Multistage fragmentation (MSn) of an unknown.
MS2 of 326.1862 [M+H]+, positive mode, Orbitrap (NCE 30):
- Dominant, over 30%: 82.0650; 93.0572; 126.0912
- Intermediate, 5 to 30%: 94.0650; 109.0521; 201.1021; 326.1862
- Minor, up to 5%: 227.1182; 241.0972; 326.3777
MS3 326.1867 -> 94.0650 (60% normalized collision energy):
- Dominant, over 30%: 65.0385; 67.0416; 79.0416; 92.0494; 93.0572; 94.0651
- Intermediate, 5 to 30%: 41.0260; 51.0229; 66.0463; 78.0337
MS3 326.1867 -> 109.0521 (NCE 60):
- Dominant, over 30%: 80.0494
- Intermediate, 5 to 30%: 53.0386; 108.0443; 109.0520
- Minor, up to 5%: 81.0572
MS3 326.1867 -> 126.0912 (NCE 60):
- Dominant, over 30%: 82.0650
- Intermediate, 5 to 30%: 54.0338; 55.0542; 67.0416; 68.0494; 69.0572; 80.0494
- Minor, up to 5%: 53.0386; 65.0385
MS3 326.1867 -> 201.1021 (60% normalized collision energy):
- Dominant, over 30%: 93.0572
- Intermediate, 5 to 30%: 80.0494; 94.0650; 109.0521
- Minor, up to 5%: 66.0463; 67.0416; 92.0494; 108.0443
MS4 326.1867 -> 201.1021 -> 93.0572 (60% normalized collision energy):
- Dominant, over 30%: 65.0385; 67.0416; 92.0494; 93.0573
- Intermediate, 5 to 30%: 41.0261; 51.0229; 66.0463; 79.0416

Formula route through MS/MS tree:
C19H24N3O2+ -(C13H16N2O2)-> C6H8N+
C19H24N3O2+ -(C13H17N2O)-> C6H7NO+
C19H24N3O2+ -(C12H12N2O)-> C7H12NO+
C19H24N3O2+ -(C7H11NO)-> C12H13N2O+ -(C6H6NO)-> C6H7N+
What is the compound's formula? C19H23N3O2
Deduced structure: O=C(CCC1CCNC1)Nc1ccc(OCc2ccncc2)cc1
